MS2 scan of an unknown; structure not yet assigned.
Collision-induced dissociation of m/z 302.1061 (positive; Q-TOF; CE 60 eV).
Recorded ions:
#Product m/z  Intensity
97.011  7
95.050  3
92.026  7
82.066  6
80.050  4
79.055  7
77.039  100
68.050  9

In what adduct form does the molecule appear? [M+H]+. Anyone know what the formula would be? C13H19NO5S. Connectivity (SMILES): COc1ccccc1S(=O)(=O)N1CC(OC)CC1CO. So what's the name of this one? [(2S,4R)-4-methoxy-1-(2-methoxybenzenesulfonyl)pyrrolidin-2-yl]methanol.
